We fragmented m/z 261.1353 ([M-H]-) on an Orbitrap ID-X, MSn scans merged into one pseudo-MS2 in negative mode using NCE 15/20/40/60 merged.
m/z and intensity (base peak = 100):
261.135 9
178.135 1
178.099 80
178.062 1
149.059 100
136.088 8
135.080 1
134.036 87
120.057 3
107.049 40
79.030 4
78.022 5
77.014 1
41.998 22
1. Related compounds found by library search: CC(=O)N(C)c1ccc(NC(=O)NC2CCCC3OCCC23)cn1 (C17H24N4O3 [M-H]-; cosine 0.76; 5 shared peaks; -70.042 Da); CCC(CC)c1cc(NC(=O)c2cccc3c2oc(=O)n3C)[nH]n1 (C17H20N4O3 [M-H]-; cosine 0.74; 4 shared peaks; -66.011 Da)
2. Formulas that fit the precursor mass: C13H18N4O2 (-1.5 ppm), C8H19ClN8 (+1.7 ppm), C8H18F4N4O (+3.4 ppm), C12H22O6 (+3.6 ppm); 5 CHNOPSFCl formulas within 5 ppm
3. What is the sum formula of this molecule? C13H18N4O2
4. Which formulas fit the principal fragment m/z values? 178.099 C9H12N3O-; 149.059 C7H7N3O-; 136.088 C7H10N3-; 134.036 C6H4N3O-; 107.049 C5H5N3-; 79.030 C4H3N2-; 41.998 CNO-
5. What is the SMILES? CCN(C(C)=O)c1ccc(NC(=O)NC2CC2)cn1
